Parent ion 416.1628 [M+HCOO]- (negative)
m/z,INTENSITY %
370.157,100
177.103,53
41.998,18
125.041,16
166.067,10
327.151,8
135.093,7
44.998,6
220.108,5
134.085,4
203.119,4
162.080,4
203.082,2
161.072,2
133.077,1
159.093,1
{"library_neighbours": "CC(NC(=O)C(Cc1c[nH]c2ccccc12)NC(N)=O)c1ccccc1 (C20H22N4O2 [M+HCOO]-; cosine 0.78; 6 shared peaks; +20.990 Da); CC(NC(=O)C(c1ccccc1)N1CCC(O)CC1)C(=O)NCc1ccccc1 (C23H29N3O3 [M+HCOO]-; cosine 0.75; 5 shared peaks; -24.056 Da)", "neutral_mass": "371.1645", "candidate_formulas": "C20H22FN3O3 (+0.2 ppm), C22H26ClNO2 (-1.6 ppm), C17H26ClF4NO (+1.9 ppm), C15H31ClFN3S2 (+3.8 ppm), C16H31Cl2NO4 (+4.3 ppm); 37 CHNOPSFCl formulas within 5 ppm", "formula": "C20H22FN3O3", "precursor_ion": "C21H23FN3O5-", "fragments": "370.157 C20H21FN3O3-; 327.151 C19H20FN2O2-; 177.103 C10H13N2O-; 125.041 C7H6FO-; 41.998 CNO-", "diagnostic_ions": "41.998 = cyanate", "smiles": "CC(=O)Nc1c(C)cc(NC(=O)NC2COc3ccc(F)cc3C2)cc1C", "instrument": "Orbitrap ID-X", "collision_energy": "NCE 15/20/60 merged"}
